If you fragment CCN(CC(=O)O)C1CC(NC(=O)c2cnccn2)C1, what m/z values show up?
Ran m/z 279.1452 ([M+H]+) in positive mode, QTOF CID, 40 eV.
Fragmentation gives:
79.0295/1.000 [C4H3N2+], 158.0721/0.684 [C9H8N3+], 107.0246/0.430 [C5H3N2O+], 159.0616/0.139,
176.0830/0.135 [C9H10N3O+], 131.0610/0.116, 156.1022/0.095 [C8H14NO2+], 82.0653/0.074 [C5H8N+],
106.0403/0.033 [C5H4N3+], 97.0399/0.027, 149.0719/0.026 [C8H9N2O+]
Ion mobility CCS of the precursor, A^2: 165.7
